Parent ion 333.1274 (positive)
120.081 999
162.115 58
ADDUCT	[M+H]+
NEUTRAL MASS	332.1195
FORMULA	C17H20N2O3S
FRAGMENTS	162.115 C10H14N2+; 120.081 C8H10N+
SMILES	COc1cccc(S(=O)(=O)N2CCN(c3ccccc3)CC2)c1
NAME	1-(3-methoxybenzenesulfonyl)-4-phenylpiperazine
INSTRUMENT	Bruker timsTOF Pro 2
COLLISION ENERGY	40 eV
CCS	175.9
